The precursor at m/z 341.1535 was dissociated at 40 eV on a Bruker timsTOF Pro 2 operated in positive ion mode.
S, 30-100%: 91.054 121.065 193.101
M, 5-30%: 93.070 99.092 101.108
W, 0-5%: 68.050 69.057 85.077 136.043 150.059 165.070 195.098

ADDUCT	[M+H]+
FORMULA	C16H24N2O4S
NAME	1-[4-(ethanesulfonyl)-1,4-diazepan-1-yl]-2-(2-methoxyphenyl)ethan-1-one
SMILES	CCS(=O)(=O)N1CCCN(C(=O)Cc2ccccc2OC)CC1
